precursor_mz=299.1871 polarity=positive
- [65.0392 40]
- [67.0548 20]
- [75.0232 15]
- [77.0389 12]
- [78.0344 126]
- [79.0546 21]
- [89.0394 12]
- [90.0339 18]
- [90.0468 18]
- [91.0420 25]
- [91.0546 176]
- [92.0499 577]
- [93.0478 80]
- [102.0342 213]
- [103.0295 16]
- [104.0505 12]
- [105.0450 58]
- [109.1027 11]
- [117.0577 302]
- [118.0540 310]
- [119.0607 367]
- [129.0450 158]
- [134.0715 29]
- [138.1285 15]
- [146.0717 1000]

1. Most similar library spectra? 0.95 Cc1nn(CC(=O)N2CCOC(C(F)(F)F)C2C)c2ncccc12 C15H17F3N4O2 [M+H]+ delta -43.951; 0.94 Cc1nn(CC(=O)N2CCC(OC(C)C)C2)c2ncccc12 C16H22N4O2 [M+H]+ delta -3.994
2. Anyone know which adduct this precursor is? [M+H]+
3. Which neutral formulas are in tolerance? C9H24ClFN8 (+0.6 ppm), C17H22N4O (+1.6 ppm), C13H28ClFN2O2 (-8.4 ppm); 18 CHNOPSFCl formulas within 10 ppm
4. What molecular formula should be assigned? C17H22N4O
5. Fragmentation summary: 146.0717 C8H8N3+; 117.0577 C8H7N+; 92.0499 C6H6N+
6. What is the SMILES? Cc1nn(CC(=O)N2CCCC3CCCC32)c2ncccc12
7. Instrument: Bruker timsTOF Pro 2
8. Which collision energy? 60 eV
9. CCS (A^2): 173.9
